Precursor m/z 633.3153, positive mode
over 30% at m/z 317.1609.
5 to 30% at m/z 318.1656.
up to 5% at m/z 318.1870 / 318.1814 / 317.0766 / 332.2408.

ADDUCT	[2M+H]+
FORMULA	C16H20N4O3
INSTRUMENT	Bruker timsTOF Pro 2
COLLISION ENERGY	20 eV
CCS	238.0
